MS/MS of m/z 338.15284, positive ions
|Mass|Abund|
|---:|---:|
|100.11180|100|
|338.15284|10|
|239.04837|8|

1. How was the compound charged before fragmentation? [M+H]+
2. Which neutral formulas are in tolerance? C19H19F4N (+0.6 ppm), C16H23N3O3S (-1.3 ppm), C17H24NO4P (+3.8 ppm); 23 CHNOPSFCl formulas within 5 ppm
3. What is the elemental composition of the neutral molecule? C16H23N3O3S
4. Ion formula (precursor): C16H24N3O3S+
5. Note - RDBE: 7
6. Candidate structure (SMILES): c1cccc(N2CCC(NS(=O)(=O)N3CCC(C)CC3)C2=O)c1
7. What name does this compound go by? 4-methyl-N-(2-oxo-1-phenylpyrrolidin-3-yl)piperidine-1-sulfonamide
8. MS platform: Orbitrap ID-X
9. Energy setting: NCE 20%
